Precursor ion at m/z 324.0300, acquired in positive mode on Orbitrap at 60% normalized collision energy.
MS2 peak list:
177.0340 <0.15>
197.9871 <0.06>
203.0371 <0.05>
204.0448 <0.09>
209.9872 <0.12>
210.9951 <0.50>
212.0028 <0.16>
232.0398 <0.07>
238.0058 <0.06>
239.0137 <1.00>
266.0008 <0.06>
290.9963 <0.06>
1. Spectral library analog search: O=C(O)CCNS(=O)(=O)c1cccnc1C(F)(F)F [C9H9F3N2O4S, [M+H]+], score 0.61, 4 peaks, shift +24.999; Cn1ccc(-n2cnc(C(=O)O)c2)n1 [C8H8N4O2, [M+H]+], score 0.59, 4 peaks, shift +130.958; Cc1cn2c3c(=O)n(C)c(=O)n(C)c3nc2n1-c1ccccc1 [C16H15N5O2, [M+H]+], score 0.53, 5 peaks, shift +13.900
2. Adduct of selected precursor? [M+H-H2O]+
3. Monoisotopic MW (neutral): 341.0334
4. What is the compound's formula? C14H13Cl2N3O3
5. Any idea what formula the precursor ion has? C14H12Cl2N3O2+
6. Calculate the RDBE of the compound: 9
7. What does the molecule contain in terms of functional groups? ketone; benzene ring; pyrimidine; aryl chloride
8. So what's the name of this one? 6-{[2-(2,4-dichlorophenyl)-2-oxoethyl]amino}-1,3-dimethyl-2,4(1H,3H)-pyrimidinedione
9. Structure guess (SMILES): Cn1c(NCC(=O)c2ccc(Cl)cc2Cl)cc(=O)n(C)c1=O
